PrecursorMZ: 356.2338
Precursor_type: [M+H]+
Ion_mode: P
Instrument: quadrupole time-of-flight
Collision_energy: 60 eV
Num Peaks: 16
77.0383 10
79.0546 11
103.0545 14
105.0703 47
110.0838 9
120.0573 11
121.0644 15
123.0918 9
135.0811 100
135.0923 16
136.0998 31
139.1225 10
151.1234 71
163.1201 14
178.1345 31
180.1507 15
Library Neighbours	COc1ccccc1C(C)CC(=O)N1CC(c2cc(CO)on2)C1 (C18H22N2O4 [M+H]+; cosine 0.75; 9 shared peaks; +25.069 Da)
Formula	C21H29N3O2
Smiles	COc1cccc(C(C)CC(=O)N2CCc3c(nc(C(C)C)n3C)C2)c1
Name	3-(3-methoxyphenyl)-1-[1-methyl-2-(propan-2-yl)-1H,4H,5H,6H,7H-imidazo[4,5-c]pyridin-5-yl]butan-1-one
